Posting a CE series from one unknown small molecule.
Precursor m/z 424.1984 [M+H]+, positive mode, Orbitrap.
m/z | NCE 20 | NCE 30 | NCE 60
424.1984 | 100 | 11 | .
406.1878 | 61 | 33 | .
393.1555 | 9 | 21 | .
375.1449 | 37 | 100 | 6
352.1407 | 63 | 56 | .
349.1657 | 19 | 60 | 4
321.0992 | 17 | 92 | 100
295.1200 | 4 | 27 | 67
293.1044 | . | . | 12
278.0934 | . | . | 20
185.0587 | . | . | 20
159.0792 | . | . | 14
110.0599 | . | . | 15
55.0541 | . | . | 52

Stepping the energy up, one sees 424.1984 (C22H26N5O4+) lose its lead to 321.0992 (C17H13N4O3+).
Q: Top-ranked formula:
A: C22H25N5O4
Q: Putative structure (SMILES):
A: CNC(=O)Nc1cc(Oc2cncc(C)c2)c(-c2ccc(OCC(C)(C)O)nc2)cn1
